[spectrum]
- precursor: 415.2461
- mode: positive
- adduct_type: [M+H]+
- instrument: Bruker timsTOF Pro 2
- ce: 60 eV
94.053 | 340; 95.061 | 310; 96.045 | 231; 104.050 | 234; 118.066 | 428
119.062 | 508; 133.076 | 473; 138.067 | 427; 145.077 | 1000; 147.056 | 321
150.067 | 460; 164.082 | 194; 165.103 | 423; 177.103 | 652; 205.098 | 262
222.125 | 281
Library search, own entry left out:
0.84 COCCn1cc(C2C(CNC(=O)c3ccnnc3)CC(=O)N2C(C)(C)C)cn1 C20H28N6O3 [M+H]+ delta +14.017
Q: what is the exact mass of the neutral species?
414.2379
From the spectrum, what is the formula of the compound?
C21H30N6O3
What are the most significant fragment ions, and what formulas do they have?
177.103 C10H13N2O+, 150.067 C7H8N3O+, 145.077 C9H9N2+, 133.076 C8H9N2+, 119.062 C7H7N2+
Structure, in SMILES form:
COCCn1cc(C2C(CNC(=O)c3cnnc(C)c3)CC(=O)N2C(C)(C)C)cn1
